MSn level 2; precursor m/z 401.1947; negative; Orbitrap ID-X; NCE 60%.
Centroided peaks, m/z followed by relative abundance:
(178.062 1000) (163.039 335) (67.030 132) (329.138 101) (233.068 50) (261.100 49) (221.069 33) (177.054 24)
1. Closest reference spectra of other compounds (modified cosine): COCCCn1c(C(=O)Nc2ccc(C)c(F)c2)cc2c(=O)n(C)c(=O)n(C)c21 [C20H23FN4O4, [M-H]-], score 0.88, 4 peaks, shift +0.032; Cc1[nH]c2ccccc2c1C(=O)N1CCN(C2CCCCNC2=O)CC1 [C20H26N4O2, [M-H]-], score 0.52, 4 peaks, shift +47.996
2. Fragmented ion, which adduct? [M-H]-
3. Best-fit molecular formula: C19H26N6O4
4. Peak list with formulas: 329.138 C15H17N6O3-, 178.062 C8H8N3O2-, 67.030 C3H3N2-
5. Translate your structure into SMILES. COCCCn1c(C(=O)NCCCn2ccnc2)cc2c(=O)n(C)c(=O)n(C)c21
